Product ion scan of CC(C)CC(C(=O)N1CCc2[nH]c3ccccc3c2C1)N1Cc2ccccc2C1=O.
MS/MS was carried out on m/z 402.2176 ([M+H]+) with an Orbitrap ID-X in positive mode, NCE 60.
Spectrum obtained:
| m/z | rel. int. | ion |
|---|---|---|
| 69.070 | 3 | C5H9+ |
| 119.049 | 2 | C8H7O+ |
| 128.062 | 6 | C10H8+ |
| 129.070 | 54 | C10H9+ |
| 134.060 | 8 | C8H8NO+ |
| 146.060 | 100 | C9H8NO+ |
| 155.073 | 2 | C11H9N+ |
| 156.081 | 74 | C11H10N+ |
| 158.096 | 2 | C11H12N+ |
| 160.076 | 38 | C10H10NO+ |
| 202.123 | 34 | C13H16NO+ |
